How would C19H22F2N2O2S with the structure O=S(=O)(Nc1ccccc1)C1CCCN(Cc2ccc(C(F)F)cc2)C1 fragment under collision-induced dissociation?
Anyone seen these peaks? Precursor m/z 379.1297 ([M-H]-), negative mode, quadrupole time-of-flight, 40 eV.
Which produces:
92.0509 100
91.0428 95
155.0045 62
379.1312 55
359.1259 2
127.0086 2
CCS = 190.8
